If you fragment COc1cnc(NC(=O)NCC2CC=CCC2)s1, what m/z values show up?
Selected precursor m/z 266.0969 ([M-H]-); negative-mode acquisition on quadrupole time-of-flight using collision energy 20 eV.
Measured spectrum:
mz 84.985 | intensity 3 | ann C2HN2S-; mz 113.989 | intensity 96 | ann C3H2N2OS-; mz 129.014 | intensity 6 | ann C4H5N2OS-; mz 251.074 | intensity 100 | ann C11H13N3O2S-
Ion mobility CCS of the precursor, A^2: 168.3
